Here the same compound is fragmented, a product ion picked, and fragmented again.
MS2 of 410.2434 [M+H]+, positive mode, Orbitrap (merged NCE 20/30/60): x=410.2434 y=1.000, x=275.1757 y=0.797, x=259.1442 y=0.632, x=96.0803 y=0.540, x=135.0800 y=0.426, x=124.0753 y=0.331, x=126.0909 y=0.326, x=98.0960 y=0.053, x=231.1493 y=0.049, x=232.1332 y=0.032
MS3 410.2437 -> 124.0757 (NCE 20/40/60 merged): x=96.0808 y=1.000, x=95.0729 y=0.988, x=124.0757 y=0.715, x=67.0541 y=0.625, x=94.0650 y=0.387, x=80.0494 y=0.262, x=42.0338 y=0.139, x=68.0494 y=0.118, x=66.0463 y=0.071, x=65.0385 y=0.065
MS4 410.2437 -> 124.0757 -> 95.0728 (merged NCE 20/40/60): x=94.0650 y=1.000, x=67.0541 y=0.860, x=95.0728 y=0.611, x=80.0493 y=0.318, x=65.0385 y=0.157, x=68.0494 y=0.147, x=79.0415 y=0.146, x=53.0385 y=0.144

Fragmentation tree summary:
C24H32N3O3+ -(C17H22N2O2)-> C7H10NO+ -(CHO)-> C6H9N+
{"formula": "C24H31N3O3", "smiles": "COc1ccc(CCNC(=O)C2CCN(CC(=O)Nc3ccc(C)cc3)CC2)cc1"}
